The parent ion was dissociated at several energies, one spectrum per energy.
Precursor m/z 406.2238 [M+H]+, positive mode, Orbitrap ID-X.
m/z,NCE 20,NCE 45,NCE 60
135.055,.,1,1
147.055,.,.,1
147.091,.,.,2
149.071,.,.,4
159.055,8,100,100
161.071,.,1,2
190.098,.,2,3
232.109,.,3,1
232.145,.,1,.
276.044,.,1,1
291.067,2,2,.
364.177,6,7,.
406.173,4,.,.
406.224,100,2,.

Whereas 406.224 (C23H28N5O2+) is the most intense fragment under gentle conditions, 159.055 (C9H7N2O+) prevails under harsh ones.
1. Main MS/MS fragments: 159.055 C9H7N2O+
2. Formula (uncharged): C23H27N5O2
3. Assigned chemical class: Organoheterocyclic compounds > Piperidines > N-acylpiperidines
4. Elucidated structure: Cc1nc2ccc(C(=O)N3CCC4(CC3)CC(=O)c3c(cnn3C(C)C)C4)cc2[nH]1
